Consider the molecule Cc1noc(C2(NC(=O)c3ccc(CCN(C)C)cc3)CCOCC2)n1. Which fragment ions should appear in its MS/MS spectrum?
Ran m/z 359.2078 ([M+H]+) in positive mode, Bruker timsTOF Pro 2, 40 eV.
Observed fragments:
* 103.055:14
* 105.071:4
* 131.050:100
* 137.072:18
* 148.076:4
* 165.067:6
* 167.082:7
* 275.175:5
CCS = 183.7
